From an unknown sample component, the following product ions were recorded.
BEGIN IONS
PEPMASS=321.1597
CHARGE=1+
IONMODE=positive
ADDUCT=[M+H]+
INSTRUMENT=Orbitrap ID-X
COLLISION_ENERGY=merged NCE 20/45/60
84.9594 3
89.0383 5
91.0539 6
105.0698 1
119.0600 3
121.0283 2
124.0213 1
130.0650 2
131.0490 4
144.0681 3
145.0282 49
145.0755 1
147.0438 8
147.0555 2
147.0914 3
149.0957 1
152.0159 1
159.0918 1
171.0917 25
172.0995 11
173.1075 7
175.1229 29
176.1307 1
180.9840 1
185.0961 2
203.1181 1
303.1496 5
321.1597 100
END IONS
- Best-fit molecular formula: C20H20N2O2
- Write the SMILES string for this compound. O=C(Nc1ccccc1N1CCCCC1)c1cc2ccccc2o1
- What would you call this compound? N-(2-piperidin-1-ylphenyl)-1-benzofuran-2-carboxamide
